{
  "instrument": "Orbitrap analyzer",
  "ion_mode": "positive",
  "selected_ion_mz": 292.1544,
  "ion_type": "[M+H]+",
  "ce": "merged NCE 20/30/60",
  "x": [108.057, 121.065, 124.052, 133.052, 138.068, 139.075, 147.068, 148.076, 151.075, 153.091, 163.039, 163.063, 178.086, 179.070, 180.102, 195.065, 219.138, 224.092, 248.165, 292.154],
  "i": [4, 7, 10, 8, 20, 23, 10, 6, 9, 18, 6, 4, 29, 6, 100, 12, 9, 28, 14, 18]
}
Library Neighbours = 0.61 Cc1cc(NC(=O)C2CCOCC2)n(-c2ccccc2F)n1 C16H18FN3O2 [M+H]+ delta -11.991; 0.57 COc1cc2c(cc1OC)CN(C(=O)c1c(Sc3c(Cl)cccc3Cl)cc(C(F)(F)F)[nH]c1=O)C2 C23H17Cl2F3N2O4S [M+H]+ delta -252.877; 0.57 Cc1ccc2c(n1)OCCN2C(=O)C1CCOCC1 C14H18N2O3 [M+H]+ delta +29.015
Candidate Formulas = C16H21NO4 (+0.2 ppm), C11H22ClN5O2 (+3.2 ppm), C13H22FNO5 (-3.7 ppm), C11H21F4NO3 (+4.7 ppm); 10 CHNOPSFCl formulas within 5 ppm
Formula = C16H21NO4
Precursor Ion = C16H22NO4+
Fragments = 248.165 C15H22NO2+, 224.092 C11H14NO4+, 195.065 C10H11O4+, 180.102 C10H14NO2+, 178.086 C10H12NO2+, 153.091 C9H13O2+, 139.075 C8H11O2+, 138.068 C8H10O2+
Smiles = COc1cc(OC)cc(C(C(=O)O)N2CC=C(C)CC2)c1
